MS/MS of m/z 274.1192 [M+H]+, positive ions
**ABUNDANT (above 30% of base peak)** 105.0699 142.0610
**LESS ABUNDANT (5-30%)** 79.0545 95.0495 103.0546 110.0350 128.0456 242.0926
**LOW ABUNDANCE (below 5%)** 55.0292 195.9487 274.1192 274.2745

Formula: C14H15N3O3
Smiles: COC(=O)c1[nH]ncc1NC(=O)C(C)c1ccccc1
Instrument: Orbitrap ID-X
Collision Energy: NCE 15/20/60 merged
